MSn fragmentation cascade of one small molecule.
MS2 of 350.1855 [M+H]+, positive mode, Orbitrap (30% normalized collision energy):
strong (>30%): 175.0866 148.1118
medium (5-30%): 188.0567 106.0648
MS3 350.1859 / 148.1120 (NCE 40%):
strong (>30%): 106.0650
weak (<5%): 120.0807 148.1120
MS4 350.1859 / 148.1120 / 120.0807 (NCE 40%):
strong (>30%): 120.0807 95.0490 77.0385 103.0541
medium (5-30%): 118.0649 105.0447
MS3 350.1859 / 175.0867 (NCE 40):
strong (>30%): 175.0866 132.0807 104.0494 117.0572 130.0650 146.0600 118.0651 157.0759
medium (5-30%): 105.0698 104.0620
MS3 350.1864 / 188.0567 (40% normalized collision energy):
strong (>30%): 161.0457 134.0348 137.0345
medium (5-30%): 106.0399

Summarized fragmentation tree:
C21H24N3O2+, minus C11H10N2O2 gives C10H14N+, minus C2H4 gives C8H10N+
C21H24N3O2+, minus C11H13NO gives C10H11N2O+
C21H24N3O2+, minus C11H16N gives C10H8N2O2+
FORMULA	C21H23N3O2
SMILES	CC1CCc2ccccc2N1C(=O)CNc1ccc2c(c1)C(=O)NCC2
